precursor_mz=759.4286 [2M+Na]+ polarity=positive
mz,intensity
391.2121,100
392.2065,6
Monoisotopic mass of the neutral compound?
368.2212
State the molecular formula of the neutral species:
C21H28N4O2
Which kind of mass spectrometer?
Bruker timsTOF Pro 2
Collision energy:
40 eV
